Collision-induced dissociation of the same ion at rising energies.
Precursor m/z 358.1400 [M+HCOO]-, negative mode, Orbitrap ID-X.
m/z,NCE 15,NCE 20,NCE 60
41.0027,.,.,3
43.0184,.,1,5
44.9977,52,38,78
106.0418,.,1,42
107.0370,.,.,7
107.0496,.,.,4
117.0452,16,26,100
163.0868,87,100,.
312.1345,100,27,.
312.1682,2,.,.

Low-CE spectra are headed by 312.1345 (C17H18N3O3-); high-CE spectra are headed by 117.0452 (C7H5N2-).
Question: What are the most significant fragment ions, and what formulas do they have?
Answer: 312.1345 C17H18N3O3-; 163.0868 C9H11N2O-; 117.0452 C7H5N2-
Question: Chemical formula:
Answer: C17H19N3O3
Question: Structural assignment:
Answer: CCOc1ccccc1C=NNC(=O)Nc1ccc(OC)cc1
